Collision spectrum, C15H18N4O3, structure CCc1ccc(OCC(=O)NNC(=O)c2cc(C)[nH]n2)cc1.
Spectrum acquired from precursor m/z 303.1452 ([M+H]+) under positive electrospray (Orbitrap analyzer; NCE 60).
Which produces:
over 30%: 127.0498, 109.0392 [C5H5N2O+]
5 to 30%: 53.0383
up to 5%: 79.0538 [C6H7+], 54.0336, 105.0695 [C8H9+], 133.0756 [C8H9N2+]
